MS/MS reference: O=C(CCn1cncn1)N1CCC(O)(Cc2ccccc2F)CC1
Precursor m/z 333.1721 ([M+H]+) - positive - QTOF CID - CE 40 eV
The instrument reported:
intense [over 30%]	109.0458 [C7H6F+] 192.1190 [C12H15FN+] 264.1407 [C15H19FNO2+]
moderate [5 to 30%]	124.0518 147.0612 [C10H8F+] 163.0930 [C11H12F+] 175.0928 [C12H12F+] 246.1299 [C15H17FNO+]
